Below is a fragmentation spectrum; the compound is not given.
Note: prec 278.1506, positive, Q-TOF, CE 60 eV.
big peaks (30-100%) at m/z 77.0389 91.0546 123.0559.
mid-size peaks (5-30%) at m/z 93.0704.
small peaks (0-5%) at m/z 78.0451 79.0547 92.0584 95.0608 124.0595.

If [M+H]+ is correct, the neutral compound is 278.1506 - 1.0073 = 277.1433 Da.
Elemental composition C14H19N3O3 (+2.5 ppm, RDBE 7), picked from 12 formulas within 10 ppm.
Identify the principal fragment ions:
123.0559 C6H7N2O+, loss of C8H13NO2
95.0608 C5H7N2+, loss of C9H13NO3
93.0704 C7H9+, loss of C7H11N3O3
91.0546 C7H7+, loss of C7H13N3O3
77.0389 C6H5+, loss of C8H15N3O3
Observed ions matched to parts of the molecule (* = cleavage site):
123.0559 *C(=O)c1[nH]nc(C)c1C
95.0608 *c1[nH]nc(C)c1C
93.0704 *C1CC2CC(*)C2C1
91.0546 *C1CC2CC(*)C2C1
Structure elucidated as Cc1n[nH]c(C(=O)NC2CC3CC(C(=O)O)CC32)c1C; its formula is C14H19N3O3.
